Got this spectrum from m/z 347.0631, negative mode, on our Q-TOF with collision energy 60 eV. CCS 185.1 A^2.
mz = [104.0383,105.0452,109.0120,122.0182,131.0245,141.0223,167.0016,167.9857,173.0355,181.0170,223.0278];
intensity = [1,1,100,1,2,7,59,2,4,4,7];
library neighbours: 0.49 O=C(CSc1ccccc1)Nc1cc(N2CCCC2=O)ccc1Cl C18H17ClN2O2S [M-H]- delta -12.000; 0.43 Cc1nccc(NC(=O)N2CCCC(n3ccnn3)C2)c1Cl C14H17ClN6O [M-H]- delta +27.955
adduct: [M-H]-
candidate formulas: C17H17ClN2O2S (+1.3 ppm), C9H12F4N4O6 (+3.1 ppm), C12H23ClFO4PS (-6.7 ppm); 116 CHNOPSFCl formulas within 10 ppm
formula: C17H17ClN2O2S
groups: amide, thioether, benzene ring, aryl chloride
smiles: CCC(=O)Nc1ccc(Cl)c(NC(=O)CSc2ccccc2)c1
